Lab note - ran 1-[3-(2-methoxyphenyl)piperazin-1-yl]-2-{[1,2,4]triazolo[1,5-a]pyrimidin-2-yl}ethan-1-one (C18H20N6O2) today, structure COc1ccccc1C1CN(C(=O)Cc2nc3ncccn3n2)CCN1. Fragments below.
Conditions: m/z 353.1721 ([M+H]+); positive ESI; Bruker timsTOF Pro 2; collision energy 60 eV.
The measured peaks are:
mz,intensity
77.039,3
79.029,23
91.054,12
103.054,3
105.070,7
106.040,58
115.055,5
116.061,3
118.041,6
118.065,7
121.065,7
130.066,4
133.051,73
144.057,5
144.082,6
146.060,8
150.092,8
160.062,100
161.046,32
204.088,6
CCS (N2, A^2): 178.2
